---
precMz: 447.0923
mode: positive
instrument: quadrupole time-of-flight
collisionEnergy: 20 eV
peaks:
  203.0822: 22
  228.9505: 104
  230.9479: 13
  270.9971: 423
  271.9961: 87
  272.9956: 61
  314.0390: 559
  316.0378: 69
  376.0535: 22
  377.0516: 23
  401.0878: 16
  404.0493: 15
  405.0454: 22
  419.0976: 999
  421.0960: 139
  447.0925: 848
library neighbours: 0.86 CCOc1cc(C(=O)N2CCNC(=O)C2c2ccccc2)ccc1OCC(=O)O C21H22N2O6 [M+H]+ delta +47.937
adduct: [M+H]+
formula: C21H23BrN2O4
fragments: 419.0976 C20H24BrN2O3+; 314.0390 C13H17BrNO3+; 270.9971 C11H12BrO3+; 228.9505 C8H6BrO3+
rdbe: 11
smiles: CCCOc1c(Br)cc(C(=O)N2CCNC(=O)C2c2ccccc2)cc1OC
